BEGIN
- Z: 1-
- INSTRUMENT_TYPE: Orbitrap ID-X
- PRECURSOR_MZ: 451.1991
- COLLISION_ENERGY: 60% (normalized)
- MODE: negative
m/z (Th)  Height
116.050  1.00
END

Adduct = [M+HCOO]-
Neutral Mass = 406.2005
Formula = C23H26N4O3
Groups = ester; ketone; benzene ring
Smiles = CCOC(=O)C1=C(C)NC2=C(C(=O)CC(C)(C)C2)C1c1cn(-c2ccccc2)nn1
